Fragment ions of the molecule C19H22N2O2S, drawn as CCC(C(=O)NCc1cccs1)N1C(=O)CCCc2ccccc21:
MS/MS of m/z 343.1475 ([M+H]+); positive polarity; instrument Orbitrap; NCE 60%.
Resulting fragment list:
Tall (over 30%): 132.081 [C9H10N+]; 144.081 [C10H10N+]; 174.128 [C12H16N+]; 202.123 [C13H16NO+]. Medium (5 to 30%): 106.065 [C7H8N+]; 118.065 [C8H8N+]; 132.044 [C8H6NO+]; 145.089 [C10H11N+]; 146.060 [C9H8NO+]; 146.096 [C10H12N+]; 158.096 [C11H12N+]; 159.068 [C10H9NO+].
